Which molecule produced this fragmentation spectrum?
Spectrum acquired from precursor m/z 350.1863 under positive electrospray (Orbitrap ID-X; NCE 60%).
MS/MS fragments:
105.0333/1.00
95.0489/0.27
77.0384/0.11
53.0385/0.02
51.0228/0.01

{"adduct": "[M+H]+", "formula": "C21H23N3O2", "smiles": "CCCCCCn1c(O)c(N=NC(=O)c2ccccc2)c2ccccc21"}
